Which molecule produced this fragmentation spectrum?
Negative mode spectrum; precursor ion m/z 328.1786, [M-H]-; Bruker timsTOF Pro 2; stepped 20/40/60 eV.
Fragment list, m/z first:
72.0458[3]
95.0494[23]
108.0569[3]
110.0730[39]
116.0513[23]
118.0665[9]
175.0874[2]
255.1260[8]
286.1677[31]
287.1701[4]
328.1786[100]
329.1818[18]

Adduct [M-H]- -> M = 328.1786 + 1.0073 = 329.1859 Da
Accurate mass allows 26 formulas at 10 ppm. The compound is C17H23N5O2 (+2.1 ppm, 9 rings plus double bonds).
Interpreting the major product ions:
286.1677 C15H20N5O-, loss of ketene (C2H2O)
255.1260 C14H15N4O-, loss of C3H7NO
118.0665 C8H8N-, loss of C9H14N4O2
116.0513 C8H6N-, loss of C9H16N4O2
110.0730 C5H8N3-, loss of C12H14N2O2
Likely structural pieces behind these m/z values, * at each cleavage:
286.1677 *N(C)Cc1ccccc1NCC(=O)Nc1cc(C)nn1C
255.1260 *Cc1ccccc1NCC(=O)Nc1cc(C)nn1C
110.0730 *Nc1cc(C)nn1C
The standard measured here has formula C17H23N5O2 and structure CC(=O)N(C)Cc1ccccc1NCC(=O)Nc1cc(C)nn1C.
